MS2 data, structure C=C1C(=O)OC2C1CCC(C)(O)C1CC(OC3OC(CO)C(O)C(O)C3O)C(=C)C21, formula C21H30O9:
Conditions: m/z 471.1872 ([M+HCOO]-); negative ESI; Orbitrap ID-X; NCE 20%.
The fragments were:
over 30%	44.998
5 to 30%	89.024,263.127,179.056,425.178,471.184,59.014,161.045
